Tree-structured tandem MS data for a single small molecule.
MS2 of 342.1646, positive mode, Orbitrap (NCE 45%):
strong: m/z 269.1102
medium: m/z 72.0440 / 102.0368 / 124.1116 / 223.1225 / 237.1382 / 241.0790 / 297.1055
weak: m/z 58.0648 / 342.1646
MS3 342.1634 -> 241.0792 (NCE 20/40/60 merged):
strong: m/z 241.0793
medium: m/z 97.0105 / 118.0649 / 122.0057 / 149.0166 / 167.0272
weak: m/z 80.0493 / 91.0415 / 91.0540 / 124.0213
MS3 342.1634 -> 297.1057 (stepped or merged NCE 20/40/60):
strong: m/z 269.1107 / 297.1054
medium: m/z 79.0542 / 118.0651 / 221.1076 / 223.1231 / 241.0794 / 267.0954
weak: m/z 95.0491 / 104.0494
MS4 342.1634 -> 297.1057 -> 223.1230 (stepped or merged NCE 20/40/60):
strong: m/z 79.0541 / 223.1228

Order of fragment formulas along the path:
C19H24N3OS+ -(C5H11NO)-> C14H13N2S+
C19H24N3OS+ -(C2H7N)-> C17H17N2OS+ -(C2H2OS)-> C15H15N2+
1. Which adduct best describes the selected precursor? [M+H]+
2. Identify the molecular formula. C19H23N3OS
3. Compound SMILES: Cc1cccc(-c2nc3c(c(SCC(=O)N(C)C)n2)CCCC3)c1
